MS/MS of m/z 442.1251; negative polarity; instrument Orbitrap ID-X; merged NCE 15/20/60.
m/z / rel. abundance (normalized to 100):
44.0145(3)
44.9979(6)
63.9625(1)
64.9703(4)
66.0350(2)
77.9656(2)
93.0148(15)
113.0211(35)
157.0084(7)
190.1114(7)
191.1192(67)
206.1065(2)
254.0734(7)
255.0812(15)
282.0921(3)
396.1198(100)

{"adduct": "[M+HCOO]-", "formula": "C18H21F2N3O3S", "groups": "lactam, sulfonamide, benzene ring, aryl fluoride", "smiles": "CC(C)CN1CCn2cc(S(=O)(=O)NCc3ccc(F)cc3F)cc2C1=O"}
